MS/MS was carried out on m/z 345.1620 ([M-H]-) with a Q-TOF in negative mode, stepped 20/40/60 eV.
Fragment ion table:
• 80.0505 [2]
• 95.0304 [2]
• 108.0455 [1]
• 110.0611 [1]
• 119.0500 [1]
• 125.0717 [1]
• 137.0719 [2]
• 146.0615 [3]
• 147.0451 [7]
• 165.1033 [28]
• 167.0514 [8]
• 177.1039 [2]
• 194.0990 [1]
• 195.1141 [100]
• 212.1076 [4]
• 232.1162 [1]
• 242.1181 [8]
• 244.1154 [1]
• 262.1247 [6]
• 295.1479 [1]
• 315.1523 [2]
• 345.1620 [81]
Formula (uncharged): C19H23FN2O3. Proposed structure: O=C(NC1CC1)C1CC2OCCC2N1C(=O)CCc1ccccc1F. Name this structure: rac-(3aR,5R,6aR)-N-cyclopropyl-4-[3-(2-fluorophenyl)propanoyl]-hexahydro-2H-furo[3,2-b]pyrrole-5-carboxamide.
